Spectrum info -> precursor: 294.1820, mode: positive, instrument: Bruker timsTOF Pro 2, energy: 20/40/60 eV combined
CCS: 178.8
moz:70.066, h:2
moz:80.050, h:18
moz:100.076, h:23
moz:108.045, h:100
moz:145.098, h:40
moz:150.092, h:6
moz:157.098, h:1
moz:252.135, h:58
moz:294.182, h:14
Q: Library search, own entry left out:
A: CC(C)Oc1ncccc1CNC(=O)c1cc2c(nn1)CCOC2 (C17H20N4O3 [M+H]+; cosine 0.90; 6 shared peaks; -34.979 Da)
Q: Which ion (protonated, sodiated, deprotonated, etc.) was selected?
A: [M+H]+
Q: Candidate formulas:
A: C15H23N3O3 (+2.7 ppm), C14H28ClNO3 (-3.6 ppm), C9H24N7O2P (+6.2 ppm), C15H26ClF2N (+8.7 ppm); 14 CHNOPSFCl formulas within 10 ppm
Q: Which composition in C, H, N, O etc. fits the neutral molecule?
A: C15H23N3O3
Q: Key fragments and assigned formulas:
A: 252.135 C12H18N3O3+, 145.098 C6H13N2O2+, 108.045 C6H6NO+, 100.076 C5H10NO+, 80.050 C5H6N+
Q: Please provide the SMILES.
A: O=C(NCc1ccc(OC(C)C)nc1)C1CN(C)CCO1
